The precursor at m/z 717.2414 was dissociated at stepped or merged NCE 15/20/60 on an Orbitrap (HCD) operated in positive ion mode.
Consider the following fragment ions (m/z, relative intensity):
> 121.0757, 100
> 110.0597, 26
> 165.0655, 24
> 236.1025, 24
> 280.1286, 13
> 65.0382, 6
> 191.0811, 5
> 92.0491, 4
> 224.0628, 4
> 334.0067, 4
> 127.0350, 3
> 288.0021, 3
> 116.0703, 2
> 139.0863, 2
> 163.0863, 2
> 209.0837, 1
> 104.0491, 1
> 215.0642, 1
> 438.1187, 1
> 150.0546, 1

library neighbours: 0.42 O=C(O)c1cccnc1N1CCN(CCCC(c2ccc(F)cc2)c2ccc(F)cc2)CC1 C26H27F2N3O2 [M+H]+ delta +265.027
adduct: [M]+
formula: C35H35F2N8O5S+
fragments: 224.0628 C10H8F2N3O+, 165.0655 C8H9N2O2+, 121.0757 C7H9N2+, 110.0597 C6H8NO+, 92.0491 C6H6N+
name: Isavuconazonium
smiles: CNCC(=O)OCc1cccnc1N(C)C(=O)OC(C)[n+]1cnn(CC(O)(c2cc(F)ccc2F)C(C)c2nc(-c3ccc(C#N)cc3)cs2)c1
